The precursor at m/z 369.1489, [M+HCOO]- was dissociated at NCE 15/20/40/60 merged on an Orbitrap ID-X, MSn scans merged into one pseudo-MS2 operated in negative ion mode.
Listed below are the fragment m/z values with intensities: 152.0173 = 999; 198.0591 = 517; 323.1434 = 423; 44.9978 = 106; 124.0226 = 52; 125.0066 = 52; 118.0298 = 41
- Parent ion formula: C17H25N2O5S-
- Interpret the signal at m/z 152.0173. C7H6NOS-
- Identify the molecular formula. C16H24N2O3S
- Please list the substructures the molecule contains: ester, urea, thiophene
- Any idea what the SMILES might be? CCOC(=O)c1c(NC(=O)NC2CCCCC2)sc(C)c1C
